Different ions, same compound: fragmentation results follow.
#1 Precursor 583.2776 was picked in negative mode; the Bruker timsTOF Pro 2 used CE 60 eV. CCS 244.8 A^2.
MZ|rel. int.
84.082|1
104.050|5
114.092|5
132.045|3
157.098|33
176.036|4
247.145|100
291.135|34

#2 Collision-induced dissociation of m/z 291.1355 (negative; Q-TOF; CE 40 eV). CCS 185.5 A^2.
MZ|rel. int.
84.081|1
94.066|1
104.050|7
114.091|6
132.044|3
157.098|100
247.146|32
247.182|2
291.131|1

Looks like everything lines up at 292.1424 from 583.2776 as [2M-H]-; 292.1428 from 291.1355 as [M-H]- neutral.
- Elemental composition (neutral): C15H20N2O4
- Annotated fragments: from the [M-H]- precursor, 247.146 C14H19N2O2-; 157.098 C7H13N2O2-; 132.044 C8H6NO-; 114.091 C6H12NO-; 104.050 C7H6N-
- Structure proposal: c1(CNC(=O)N2CCOC(C)C2C)ccc(C(=O)O)cc1
